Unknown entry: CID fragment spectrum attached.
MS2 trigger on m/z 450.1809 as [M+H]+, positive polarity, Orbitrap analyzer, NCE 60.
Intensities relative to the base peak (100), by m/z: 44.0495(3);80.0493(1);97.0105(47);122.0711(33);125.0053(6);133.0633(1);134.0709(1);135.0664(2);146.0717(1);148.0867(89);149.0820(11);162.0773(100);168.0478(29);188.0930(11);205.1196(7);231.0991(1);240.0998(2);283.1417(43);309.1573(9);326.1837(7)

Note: [M+H]+ assumed; M = 450.1809 - 1.0073 = 449.1736 Da.
A 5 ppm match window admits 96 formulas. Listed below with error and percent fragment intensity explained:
C20H27N5O5S +0.7 ppm, 98%
C18H29F2N5O2S2 +1.2 ppm, 98%
C21H23N9OS -2.2 ppm, 100%
Annotation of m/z 205.1196 as C9H13N6+ requires C21H23N9OS; C20H27N5O5S cannot supply it.
The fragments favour C21H23N9OS (-2.2 ppm; RDBE 15).
Consistent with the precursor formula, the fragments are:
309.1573 C15H17N8+, loss of C6H7NOS
283.1417 C13H15N8+, loss of C8H9NOS
188.0930 C9H10N5+, loss of C12H14N4OS
168.0478 C8H10NOS+, loss of C13H14N8
162.0773 C7H8N5+, loss of C14H16N4OS
149.0820 C7H9N4+, loss of C14H15N5OS
148.0867 C8H10N3+, loss of C13H14N6OS
122.0711 C6H8N3+, loss of C15H16N6OS
97.0105 C5H5S+, loss of C16H19N9O
Structural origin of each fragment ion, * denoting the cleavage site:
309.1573 *CCn1ncc2c(N3CCN(c4ncccn4)CC3)ncnc21
283.1417 *n1ncc2c(N3CCN(c4ncccn4)CC3)ncnc21
168.0478 *CCNC(=O)Cc1cccs1
162.0773 *NCCn1ncc2c(*)ncnc21
Annotation: O=C(Cc1cccs1)NCCn1ncc2c(N3CCN(c4ncccn4)CC3)ncnc21, C21H23N9OS
